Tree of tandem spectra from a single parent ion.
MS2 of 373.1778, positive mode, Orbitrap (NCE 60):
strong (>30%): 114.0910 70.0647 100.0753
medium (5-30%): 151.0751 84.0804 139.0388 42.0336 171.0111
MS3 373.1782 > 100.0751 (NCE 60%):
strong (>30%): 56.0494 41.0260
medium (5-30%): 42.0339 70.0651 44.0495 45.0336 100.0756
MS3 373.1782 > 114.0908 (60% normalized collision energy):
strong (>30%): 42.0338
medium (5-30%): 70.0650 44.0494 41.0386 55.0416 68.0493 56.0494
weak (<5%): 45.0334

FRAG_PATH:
C17H29N2O5S+ -(C12H19NO4S)-> C5H10NO+
C17H29N2O5S+ -(C11H17NO4S)-> C6H12NO+
1. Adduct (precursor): [M+H]+
2. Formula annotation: C17H28N2O5S
3. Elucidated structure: N1(CCNS(=O)(=O)c2cc(OCC)c(C)cc2OCC)CCOCC1
4. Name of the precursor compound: 2,5-diethoxy-4-methyl-N-[2-(4-morpholinyl)ethyl]benzenesulfonamide
